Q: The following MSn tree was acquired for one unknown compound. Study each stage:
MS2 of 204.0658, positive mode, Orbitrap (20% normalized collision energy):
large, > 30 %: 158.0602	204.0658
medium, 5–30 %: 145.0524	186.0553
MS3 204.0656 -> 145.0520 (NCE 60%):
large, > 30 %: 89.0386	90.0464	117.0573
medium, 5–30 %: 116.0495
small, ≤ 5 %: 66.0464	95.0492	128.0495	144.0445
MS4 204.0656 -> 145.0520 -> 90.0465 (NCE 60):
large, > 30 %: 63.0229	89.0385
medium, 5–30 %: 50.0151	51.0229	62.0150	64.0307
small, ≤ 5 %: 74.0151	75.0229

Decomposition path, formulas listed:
C11H10NO3+ -(C2H3O2)-> C9H7NO+ -(C2HNO)-> C7H6+
Q: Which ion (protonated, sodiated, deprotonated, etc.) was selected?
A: [M+H]+
Q: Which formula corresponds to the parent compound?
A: C11H9NO3
Q: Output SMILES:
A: O=C(O)COc1cccc2cccnc12
